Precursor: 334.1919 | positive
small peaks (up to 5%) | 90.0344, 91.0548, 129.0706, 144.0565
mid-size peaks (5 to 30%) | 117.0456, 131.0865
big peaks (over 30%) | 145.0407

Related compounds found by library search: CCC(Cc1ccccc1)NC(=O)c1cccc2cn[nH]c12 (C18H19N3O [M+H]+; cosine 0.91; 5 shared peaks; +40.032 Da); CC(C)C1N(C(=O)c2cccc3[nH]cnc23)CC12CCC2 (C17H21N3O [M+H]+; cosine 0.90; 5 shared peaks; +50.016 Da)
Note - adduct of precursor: [M+H]+
Empirical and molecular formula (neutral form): C21H23N3O
Substructure-indicative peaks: 91.0548 = benzyl/tropylium
Can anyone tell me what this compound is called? N-propyl-N-(1,2,3,4-tetrahydronaphthalen-2-yl)-1H-indazole-7-carboxamide
Putative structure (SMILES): CCCN(C(=O)c1cccc2cn[nH]c12)C1CCc2ccccc2C1
Instrument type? Bruker timsTOF Pro 2
Energy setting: 40 eV
CCS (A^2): 180.6
